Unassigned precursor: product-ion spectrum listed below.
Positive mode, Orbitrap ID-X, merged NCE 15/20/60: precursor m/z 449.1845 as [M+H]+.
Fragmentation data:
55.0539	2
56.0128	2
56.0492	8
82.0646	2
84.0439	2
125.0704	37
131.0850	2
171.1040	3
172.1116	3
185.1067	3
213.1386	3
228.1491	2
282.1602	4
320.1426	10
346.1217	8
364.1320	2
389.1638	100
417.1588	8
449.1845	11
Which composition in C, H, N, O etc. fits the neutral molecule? C21H28N4O5S. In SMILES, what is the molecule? COC(=O)C(C)NC(=O)N1CCCN(C2=NS(=O)(=O)C(c3ccc(C)cc3)=C2C)CC1. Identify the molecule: METHYL N-({4-[4-METHYL-5-(4-METHYLPHENYL)-1,1-DIOXIDO-3-ISOTHIAZOLYL]-1,4-DIAZEPAN-1-YL}CARBONYL)ALANINATE.
